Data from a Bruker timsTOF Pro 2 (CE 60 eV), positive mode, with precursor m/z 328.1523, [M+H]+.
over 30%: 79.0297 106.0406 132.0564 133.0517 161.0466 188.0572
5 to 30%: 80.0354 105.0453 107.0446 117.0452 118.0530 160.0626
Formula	C15H17N7O2
Smiles	Cc1noc(C)c1CN(C)C(=O)Nc1cnn(-c2ncccn2)c1
Name	3-[(3,5-dimethyl-1,2-oxazol-4-yl)methyl]-3-methyl-1-[1-(pyrimidin-2-yl)-1H-pyrazol-4-yl]urea
